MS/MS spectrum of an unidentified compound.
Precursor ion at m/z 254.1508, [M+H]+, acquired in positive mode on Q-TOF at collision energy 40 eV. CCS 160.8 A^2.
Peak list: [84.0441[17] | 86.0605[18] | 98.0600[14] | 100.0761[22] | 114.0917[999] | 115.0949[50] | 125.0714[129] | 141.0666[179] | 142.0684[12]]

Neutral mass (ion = [M+H]+): 254.1508 - 1.0073 = 253.1435 Da.
A 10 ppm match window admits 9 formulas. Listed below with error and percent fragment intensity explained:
C9H20FN3O4 -1.0 ppm, 72%
C10H24NO4P -3.0 ppm, 72%
C12H19N3O3 +3.5 ppm, 95%
C7H20ClN7O +6.9 ppm, 72%
Record: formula C12H19N3O3; mass accuracy +3.5 ppm; RDBE 5; chosen by fragment support.
Observed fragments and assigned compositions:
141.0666 C6H9N2O2+, loss of C6H11NO
125.0714 C6H9N2O+, loss of C6H11NO2
114.0917 C6H12NO+, loss of C6H8N2O2
Compound: 1,3-dimethyl-6-[(3-methylmorpholin-4-yl)methyl]-1,2,3,4-tetrahydropyrimidine-2,4-dione. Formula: C12H19N3O3. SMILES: CC1COCCN1Cc1cc(=O)n(C)c(=O)n1C.
